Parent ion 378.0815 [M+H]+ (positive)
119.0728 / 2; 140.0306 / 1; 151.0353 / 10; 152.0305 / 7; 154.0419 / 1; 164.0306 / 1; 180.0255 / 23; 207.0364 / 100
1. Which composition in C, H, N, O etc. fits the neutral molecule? C18H14ClF2N3O2
2. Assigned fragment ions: 207.0364 C10H5F2N2O+
3. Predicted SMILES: O=C(NCC(O)c1cccc(Cl)c1)c1cn[nH]c1-c1c(F)cccc1F
4. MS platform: Orbitrap ID-X
5. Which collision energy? NCE 60
